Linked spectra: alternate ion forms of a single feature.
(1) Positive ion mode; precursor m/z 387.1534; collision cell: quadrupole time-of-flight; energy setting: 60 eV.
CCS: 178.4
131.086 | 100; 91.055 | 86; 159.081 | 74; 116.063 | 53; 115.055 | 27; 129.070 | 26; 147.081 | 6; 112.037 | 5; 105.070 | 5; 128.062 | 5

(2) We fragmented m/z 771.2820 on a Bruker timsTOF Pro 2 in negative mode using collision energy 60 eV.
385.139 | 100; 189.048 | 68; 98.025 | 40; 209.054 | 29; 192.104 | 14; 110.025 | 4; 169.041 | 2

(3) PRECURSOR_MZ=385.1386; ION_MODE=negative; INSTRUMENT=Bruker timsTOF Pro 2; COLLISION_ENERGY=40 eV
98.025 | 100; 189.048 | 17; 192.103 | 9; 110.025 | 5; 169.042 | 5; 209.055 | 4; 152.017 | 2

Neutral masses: 386.1461 from 387.1534 as [M+H]+; 386.1446 from 771.2820 as [2M-H]-; 386.1459 from 385.1386 as [M-H]-.
formula: C18H21F3N2O4
fragments: from the [M-H]- precursor, 192.103 C11H14NO2-, 189.048 C7H7F2N2O2-, 169.042 C7H6FN2O2-, 110.025 C5H4NO2-, 98.025 C4H4NO2-
smiles: Cc1cccc(CC(CNC(=O)C2CC(=O)N(CC(F)(F)F)C2)C(=O)O)c1
name: 2-[(3-methylphenyl)methyl]-3-{[5-oxo-1-(2,2,2-trifluoroethyl)pyrrolidin-3-yl]formamido}propanoic acid
